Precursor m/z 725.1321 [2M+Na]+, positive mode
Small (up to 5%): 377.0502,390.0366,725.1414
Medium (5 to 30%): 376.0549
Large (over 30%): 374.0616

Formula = C15H17N3O3S2
Instrument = Bruker timsTOF Pro 2
Collision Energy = 20 eV
Ccs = 247.4
